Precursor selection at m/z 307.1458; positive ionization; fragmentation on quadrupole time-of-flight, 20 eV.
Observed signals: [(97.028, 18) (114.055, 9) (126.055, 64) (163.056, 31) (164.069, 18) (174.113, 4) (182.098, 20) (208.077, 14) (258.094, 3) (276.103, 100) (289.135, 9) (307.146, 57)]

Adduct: [M+H]+
Neutral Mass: 306.1380
Precursor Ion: C16H20FN2O3+
Fragments: 276.103 C15H15FNO3+; 182.098 C10H13FNO+; 164.069 C9H10NO2+; 163.056 C10H8FO+; 126.055 C6H8NO2+
Formula: C16H19FN2O3
Groups: amide, benzene ring, pyrrolidine, aryl fluoride
Smiles: CNC(=O)C1(C(=O)N2CCC(Oc3cccc(F)c3)C2)CC1
